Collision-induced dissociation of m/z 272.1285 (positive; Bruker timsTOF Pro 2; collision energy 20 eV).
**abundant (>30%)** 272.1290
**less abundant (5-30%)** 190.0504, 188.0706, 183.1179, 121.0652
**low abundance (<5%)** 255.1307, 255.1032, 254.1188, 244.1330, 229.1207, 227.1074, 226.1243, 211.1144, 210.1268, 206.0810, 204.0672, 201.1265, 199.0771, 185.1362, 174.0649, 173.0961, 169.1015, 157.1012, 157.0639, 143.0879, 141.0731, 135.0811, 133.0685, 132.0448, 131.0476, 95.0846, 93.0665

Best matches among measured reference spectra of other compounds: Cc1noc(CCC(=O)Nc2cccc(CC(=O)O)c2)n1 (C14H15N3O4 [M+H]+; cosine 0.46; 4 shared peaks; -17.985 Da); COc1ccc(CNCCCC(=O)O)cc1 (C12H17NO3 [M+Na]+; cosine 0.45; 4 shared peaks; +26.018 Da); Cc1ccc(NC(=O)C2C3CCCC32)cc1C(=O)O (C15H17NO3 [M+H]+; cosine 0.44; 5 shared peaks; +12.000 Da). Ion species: [M+H-CH3OH]+. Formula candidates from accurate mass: C17H21NO4 (+1.3 ppm), C12H24F3NO2S (-1.8 ppm), C18H17N5 (-3.2 ppm), C15H18FN5O (-6.9 ppm), C14H25NO4S (-9.9 ppm); 23 CHNOPSFCl formulas within 10 ppm. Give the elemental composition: C17H21NO4. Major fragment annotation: 254.1188 C16H16NO2+, 244.1330 C15H18NO2+, 190.0504 C10H8NO3+, 188.0706 C11H10NO2+, 131.0476 C9H7O+, 121.0652 C8H9O+. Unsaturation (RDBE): 8. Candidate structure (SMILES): COCc1cc(NC(=O)C23CCC(CC2)C3)cc(C(=O)O)c1.
